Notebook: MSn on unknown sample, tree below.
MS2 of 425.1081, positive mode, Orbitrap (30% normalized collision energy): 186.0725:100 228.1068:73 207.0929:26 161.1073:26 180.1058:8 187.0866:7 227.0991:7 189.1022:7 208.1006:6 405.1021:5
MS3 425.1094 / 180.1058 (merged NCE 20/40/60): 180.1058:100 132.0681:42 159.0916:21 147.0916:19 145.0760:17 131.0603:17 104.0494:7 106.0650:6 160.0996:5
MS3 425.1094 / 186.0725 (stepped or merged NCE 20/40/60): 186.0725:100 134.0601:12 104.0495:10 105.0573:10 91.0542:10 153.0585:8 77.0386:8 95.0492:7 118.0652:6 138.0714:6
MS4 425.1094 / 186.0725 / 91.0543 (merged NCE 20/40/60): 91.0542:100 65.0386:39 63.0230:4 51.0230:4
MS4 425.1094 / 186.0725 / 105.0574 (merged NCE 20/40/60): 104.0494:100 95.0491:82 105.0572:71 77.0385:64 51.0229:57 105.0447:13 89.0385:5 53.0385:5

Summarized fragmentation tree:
C18H19F2N4O4S+, minus C9H9N3O3S gives C9H10F2NO+, minus C2H3F2O gives C7H7N+
Question: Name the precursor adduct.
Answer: [M+H]+
Question: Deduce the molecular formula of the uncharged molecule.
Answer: C18H18F2N4O4S
Question: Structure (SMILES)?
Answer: S(=O)(=O)(c1ccc2[nH]c(=O)[nH]c2c1)N1CCN(c2ccccc2OC(F)F)CC1
